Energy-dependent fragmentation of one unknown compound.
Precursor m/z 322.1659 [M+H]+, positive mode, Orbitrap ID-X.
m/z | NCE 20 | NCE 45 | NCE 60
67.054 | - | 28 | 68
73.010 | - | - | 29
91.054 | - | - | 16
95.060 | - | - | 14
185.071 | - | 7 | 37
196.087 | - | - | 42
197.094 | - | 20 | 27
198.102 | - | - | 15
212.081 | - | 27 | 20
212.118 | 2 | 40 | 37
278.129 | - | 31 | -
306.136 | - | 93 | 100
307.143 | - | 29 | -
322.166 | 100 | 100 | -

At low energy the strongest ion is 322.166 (C18H20N5O+), but at high energy 306.136 (C17H16N5O+) outgrows it.
1. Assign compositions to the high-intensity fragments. 307.143 C17H17N5O+, 306.136 C17H16N5O+, 212.118 C13H14N3+, 212.081 C12H10N3O+, 198.102 C12H12N3+, 197.094 C12H11N3+, 196.087 C12H10N3+, 185.071 C11H9N2O+
2. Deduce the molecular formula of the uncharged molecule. C18H19N5O
3. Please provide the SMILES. Cc1ccc(Oc2ccc(Nc3cc(C(C)C)ncn3)cc2)nn1
